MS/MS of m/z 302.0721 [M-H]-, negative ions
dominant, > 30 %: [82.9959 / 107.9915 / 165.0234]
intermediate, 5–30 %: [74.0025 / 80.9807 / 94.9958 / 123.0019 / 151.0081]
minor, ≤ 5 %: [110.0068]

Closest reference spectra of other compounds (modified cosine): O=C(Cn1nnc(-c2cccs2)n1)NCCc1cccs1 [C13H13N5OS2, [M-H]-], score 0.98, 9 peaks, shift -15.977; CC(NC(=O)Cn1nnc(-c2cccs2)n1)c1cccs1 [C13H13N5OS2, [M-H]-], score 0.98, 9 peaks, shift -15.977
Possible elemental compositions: C14H19Cl2NO2 (+0.3 ppm), C13H13N5O2S (+1.3 ppm), C10H12ClF2N7 (-5.6 ppm), C20H14ClN (-6.9 ppm); 48 CHNOPSFCl formulas within 10 ppm
Composition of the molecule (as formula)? C13H13N5O2S
Which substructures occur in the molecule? amide; furan; thiophene
Compound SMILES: o1cccc1C(C)NC(=O)Cn1nnc(-c2cccs2)n1
Instrument: Bruker timsTOF Pro 2
Energy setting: stepped 20/40/60 eV
CCS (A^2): 172.9
